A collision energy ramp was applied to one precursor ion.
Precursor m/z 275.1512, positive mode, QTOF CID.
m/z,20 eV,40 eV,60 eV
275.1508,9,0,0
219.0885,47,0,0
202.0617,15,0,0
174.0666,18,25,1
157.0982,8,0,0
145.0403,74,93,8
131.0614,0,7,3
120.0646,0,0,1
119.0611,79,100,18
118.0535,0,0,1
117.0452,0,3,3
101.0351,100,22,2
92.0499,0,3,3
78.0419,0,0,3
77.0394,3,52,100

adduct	[M+H]+
fragments	219.0885 C10H11N4O2+, 202.0617 C10H8N3O2+, 174.0666 C9H8N3O+, 145.0403 C8H5N2O+, 119.0611 C7H7N2+, 77.0394 C6H5+
formula	C14H18N4O2
smiles	O=C(CNc1nc(-c2ccccc2)no1)NC(C)(C)C
